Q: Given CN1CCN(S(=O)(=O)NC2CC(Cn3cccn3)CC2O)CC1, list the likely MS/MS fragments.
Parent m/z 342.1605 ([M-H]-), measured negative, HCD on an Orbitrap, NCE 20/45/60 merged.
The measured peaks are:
m/z (Th)	I
63.9619	0.177
64.9698	0.088
67.0297	0.180
78.9728	0.134
79.9807	0.062
135.0560	0.099
178.0653	0.531
342.1606	1.000
